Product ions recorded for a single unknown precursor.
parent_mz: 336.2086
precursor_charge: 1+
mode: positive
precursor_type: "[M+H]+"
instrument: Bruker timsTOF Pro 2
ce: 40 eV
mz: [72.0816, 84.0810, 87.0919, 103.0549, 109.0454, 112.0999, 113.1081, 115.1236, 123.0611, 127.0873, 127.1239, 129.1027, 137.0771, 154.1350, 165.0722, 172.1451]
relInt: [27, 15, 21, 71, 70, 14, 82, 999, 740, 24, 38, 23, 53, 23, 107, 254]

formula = C18H26FN3O2
name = N-[2-(4-ethylpiperazin-1-yl)-2-oxoethyl]-3-(2-fluorophenyl)butanamide
smiles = CCN1CCN(C(=O)CNC(=O)CC(C)c2ccccc2F)CC1
